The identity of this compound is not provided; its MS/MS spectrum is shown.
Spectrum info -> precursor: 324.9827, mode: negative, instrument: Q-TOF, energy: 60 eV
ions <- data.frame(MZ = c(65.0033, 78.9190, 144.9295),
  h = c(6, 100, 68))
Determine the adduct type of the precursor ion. [M-H]-. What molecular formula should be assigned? C12H11BrN2O4. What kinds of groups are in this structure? amide, imide, furan, aryl bromide. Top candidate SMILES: O=C1CC(N(C(=O)c2occc2Br)C2CC2)C(=O)N1.
